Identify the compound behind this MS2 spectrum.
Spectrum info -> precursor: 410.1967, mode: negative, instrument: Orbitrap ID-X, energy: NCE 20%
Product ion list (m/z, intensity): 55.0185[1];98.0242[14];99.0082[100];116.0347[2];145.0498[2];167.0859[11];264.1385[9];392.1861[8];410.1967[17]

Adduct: [M-H]-
Formula: C24H29NO5
Smiles: N(C(=O)CCC(=O)O)C(Cc1ccc(-c2ccccc2)cc1)CC(C)C(=O)OCC
Name: Sacubitril
